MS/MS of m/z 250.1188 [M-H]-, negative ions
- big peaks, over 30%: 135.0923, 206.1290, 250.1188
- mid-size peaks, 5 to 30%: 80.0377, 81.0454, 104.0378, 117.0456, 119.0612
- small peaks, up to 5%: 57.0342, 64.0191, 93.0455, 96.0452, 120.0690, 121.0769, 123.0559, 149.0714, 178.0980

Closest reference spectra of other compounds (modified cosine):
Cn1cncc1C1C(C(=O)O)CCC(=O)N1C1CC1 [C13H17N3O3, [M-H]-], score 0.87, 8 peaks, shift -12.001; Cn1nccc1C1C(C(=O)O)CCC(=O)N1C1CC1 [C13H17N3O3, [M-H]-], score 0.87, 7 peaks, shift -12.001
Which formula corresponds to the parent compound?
C12H17N3O3
Proposed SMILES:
c1cnc(C2C(C(=O)O)CCC(=O)N2CC)n1C
MS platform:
Orbitrap ID-X, MSn scans merged into one pseudo-MS2
Energy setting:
stepped or merged NCE 20/30/40/60
